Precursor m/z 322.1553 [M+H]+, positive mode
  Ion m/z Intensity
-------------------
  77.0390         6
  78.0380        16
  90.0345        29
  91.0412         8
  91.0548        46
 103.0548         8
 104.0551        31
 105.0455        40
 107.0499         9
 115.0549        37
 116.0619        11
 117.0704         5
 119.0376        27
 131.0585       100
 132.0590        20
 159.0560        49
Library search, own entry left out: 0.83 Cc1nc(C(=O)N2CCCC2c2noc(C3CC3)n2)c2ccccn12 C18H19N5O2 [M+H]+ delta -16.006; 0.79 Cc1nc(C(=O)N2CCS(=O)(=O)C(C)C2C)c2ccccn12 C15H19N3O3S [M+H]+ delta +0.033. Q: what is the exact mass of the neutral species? 321.1477. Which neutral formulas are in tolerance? C19H19N3O2 (+0.9 ppm), C11H23N5O4S (+3.0 ppm), C12H24FN5S2 (+7.2 ppm), C15H25ClFNO3 (-8.3 ppm), C10H22F3N3O5 (-9.8 ppm); 35 CHNOPSFCl formulas within 10 ppm. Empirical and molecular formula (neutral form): C19H19N3O2. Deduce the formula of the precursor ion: C19H20N3O2+. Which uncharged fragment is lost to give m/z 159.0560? C10H13NO. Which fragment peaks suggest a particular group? 77.0390 = phenyl. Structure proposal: COc1ccc(C2(NC(=O)c3nc(C)n4ccccc34)CC2)cc1. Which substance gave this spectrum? N-[1-(4-methoxyphenyl)cyclopropyl]-3-methylimidazo[1,5-a]pyridine-1-carboxamide. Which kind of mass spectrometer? Bruker timsTOF Pro 2. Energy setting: 60 eV. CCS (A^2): 180.0.
